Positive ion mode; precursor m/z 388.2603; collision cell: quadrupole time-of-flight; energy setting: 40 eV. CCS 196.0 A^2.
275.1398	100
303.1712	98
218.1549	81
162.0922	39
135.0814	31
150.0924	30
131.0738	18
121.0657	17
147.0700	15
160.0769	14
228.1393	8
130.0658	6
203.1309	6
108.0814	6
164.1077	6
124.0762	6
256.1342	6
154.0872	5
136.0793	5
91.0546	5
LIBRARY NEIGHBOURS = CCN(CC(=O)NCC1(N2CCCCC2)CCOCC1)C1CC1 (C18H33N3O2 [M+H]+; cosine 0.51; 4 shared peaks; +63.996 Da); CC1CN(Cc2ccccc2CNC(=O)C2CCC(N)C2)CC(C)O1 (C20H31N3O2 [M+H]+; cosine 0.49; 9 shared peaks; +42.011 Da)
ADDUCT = [M+H]+
NEUTRAL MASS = 387.2522
CANDIDATE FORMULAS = C15H33N9OS (+0.4 ppm), C22H33N3O3 (+2.1 ppm), C17H31F2N7O (-7.2 ppm), C20H32F3N3O (+8.5 ppm), C14H34FN5O6 (+9.6 ppm); 30 CHNOPSFCl formulas within 10 ppm
FORMULA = C22H33N3O3
FRAGMENTS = 303.1712 C17H23N2O3+, 275.1398 C15H19N2O3+, 218.1549 C14H20NO+, 162.0922 C10H12NO+, 150.0924 C9H12NO+, 135.0814 C9H11O+, 131.0738 C9H9N+, 121.0657 C8H9O+
SMILES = COc1ccccc1C(CNC(=O)C1(C2(O)CNC2)CCC1)N1CCCCC1
